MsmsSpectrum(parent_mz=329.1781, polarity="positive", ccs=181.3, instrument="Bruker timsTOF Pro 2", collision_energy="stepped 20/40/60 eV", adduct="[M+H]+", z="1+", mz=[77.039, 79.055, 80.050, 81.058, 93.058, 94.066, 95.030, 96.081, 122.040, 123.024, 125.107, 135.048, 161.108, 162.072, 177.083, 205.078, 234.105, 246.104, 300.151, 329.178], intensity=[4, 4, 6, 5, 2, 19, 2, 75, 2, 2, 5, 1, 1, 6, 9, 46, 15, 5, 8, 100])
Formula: C18H21FN4O
Smiles: C12(CN3CC(C)(c4nnc(-c5cccc(F)c5)o4)C3)CNCC1C2
